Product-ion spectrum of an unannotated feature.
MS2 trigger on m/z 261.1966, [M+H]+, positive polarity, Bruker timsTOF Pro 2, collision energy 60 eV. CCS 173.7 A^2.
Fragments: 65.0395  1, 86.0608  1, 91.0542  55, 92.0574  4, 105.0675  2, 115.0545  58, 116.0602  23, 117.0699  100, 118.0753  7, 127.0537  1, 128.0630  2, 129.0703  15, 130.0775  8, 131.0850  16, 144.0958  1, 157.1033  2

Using [M+H]+, the arithmetic 261.1966 - 1.0073 gives 260.1893 Da for M.
The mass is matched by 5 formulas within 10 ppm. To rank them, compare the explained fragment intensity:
C16H24N2O +1.8 ppm, 87%
C9H21FN8 +7.7 ppm, 15%
C13H25FN2O2 -2.6 ppm, 4%
Discriminating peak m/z 86.0608: C16H24N2O explains as C4H8NO+; C9H21FN8 has no candidate.
Fragment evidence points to C16H24N2O; deviation +1.8 ppm, 6 rings plus double bonds.
Can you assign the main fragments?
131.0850 C10H11+, loss of C6H14N2O
129.0703 C10H9+, loss of C6H16N2O
117.0699 C9H9+, loss of C7H16N2O
115.0545 C9H7+, loss of C7H18N2O
91.0542 C7H7+, loss of C9H18N2O; benzyl/tropylium
Here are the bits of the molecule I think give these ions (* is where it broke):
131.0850 *c1ccc2c(c1)CCCC2
129.0703 *c1ccc2c(c1)CCCC2
The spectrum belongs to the C16H24N2O compound CC(CN)C(=O)NC(C)c1ccc2c(c1)CCCC2.
